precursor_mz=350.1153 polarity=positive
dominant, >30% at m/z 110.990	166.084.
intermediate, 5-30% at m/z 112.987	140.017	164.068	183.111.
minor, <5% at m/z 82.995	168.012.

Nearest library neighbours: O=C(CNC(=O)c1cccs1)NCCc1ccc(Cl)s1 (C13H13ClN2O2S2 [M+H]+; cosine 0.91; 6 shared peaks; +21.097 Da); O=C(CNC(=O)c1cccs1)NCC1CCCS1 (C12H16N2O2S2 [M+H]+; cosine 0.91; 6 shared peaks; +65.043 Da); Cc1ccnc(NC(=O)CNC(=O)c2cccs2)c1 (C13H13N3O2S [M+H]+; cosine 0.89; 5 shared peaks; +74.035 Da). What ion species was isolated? [M+H]+. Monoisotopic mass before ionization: 349.1072. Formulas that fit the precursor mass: C10H22Cl2FN5O3 (-1.0 ppm), C20H11N7 (+1.2 ppm), C11H20ClN7O2S (-2.1 ppm), C14H18F3N3O2S (+2.4 ppm); 89 CHNOPSFCl formulas within 10 ppm. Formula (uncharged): C14H18F3N3O2S. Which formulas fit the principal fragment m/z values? 183.111 C7H14F3N2+; 168.012 C7H6NO2S+; 166.084 C7H11F3N+; 164.068 C7H9F3N+; 140.017 C6H6NOS+; 110.990 C5H3OS+. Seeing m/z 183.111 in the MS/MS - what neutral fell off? C7H5NO2S. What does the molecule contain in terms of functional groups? amide; tertiary amine; pyrrolidine; thiophene; trifluoromethyl. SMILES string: O=C(CNC(=O)c1ccsc1)NCC1CCN(CC(F)(F)F)C1. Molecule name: 2-[(thiophen-3-yl)formamido]-N-{[1-(2,2,2-trifluoroethyl)pyrrolidin-3-yl]methyl}acetamide. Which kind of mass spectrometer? Bruker timsTOF Pro 2. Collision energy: 40 eV. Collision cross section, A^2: 167.9.
